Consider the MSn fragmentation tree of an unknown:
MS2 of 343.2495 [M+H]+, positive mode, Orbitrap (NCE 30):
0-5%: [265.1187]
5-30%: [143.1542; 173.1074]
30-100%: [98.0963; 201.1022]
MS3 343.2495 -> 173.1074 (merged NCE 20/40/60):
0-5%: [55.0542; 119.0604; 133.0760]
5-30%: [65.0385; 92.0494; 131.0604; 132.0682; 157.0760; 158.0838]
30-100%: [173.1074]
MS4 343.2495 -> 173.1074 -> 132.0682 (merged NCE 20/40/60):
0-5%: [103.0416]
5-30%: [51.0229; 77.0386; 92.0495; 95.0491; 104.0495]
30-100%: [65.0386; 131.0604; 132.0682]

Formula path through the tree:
C20H31N4O+ -(C9H18N2O)-> C11H13N2+ -(C3H5)-> C8H8N2+
Question: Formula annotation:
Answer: C20H30N4O
Question: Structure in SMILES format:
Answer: CN(C)CC1CCN(C(=O)C(C)(C)Cc2nc3ccccc3[nH]2)CC1
